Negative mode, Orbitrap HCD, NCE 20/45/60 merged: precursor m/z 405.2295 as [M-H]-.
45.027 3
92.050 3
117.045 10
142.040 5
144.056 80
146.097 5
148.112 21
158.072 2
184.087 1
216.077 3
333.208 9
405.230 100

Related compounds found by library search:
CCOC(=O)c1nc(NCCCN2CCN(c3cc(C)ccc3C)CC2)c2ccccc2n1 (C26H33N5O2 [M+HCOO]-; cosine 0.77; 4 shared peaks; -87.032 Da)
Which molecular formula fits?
C24H30N4O2
For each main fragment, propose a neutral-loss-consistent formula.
333.208 C21H25N4-; 216.077 C11H10N3O2-; 148.112 C10H14N-; 146.097 C10H12N-; 144.056 C8H6N3-; 142.040 C8H4N3-; 92.050 C6H6N-
Structure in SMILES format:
CCCCN(CCCNc1nc(C(=O)OCC)nc2ccccc12)c1ccccc1
